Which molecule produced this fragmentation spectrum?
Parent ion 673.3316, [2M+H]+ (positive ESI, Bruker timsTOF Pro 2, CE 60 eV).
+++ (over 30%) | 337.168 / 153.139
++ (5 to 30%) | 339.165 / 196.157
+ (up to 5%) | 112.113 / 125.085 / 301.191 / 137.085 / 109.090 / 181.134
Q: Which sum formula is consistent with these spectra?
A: C18H25ClN2O2
Q: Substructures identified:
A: amide, tertiary amine, benzene ring, piperidine, pyrrolidine, aryl chloride
Q: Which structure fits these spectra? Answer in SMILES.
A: Cc1cccc(Cl)c1OCC(=O)N1CCC2(CCN(C)CC2)C1
